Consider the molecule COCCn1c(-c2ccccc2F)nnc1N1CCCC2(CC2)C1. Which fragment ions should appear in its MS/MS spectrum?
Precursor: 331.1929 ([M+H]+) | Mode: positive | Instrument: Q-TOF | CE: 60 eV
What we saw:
245.119	17
243.103	24
231.104	13
229.088	18
217.090	14
205.089	25
203.073	14
191.073	100
189.057	29
179.073	25
162.046	51
144.056	14
137.052	23
122.040	47
121.032	18
67.054	16
